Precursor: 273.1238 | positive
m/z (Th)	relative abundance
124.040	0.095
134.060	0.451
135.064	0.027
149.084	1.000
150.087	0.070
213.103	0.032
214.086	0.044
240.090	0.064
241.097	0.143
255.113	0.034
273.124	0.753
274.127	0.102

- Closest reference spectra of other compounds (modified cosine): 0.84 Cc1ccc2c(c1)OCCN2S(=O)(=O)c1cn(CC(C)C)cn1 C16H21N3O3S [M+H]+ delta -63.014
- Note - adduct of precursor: [M+H-CH3OH]+
- Which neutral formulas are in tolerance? C16H20N2O4 (+1.4 ppm), C10H22F2N2O6 (-6.1 ppm), C16H20F4O (-7.5 ppm); 29 CHNOPSFCl formulas within 10 ppm
- Formula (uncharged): C16H20N2O4
- Major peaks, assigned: 241.097 C14H13N2O2+; 149.084 C9H11NO+; 134.060 C8H8NO+
- NEUTRAL_LOSSES: CH4O (methanol) to 241.097
- Structure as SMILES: COC(OC)c1ccc(CNC(=O)c2nc(C)oc2C)cc1
- Instrument: Bruker timsTOF Pro 2
- Collision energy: 20 eV
- CCS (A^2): 170.1
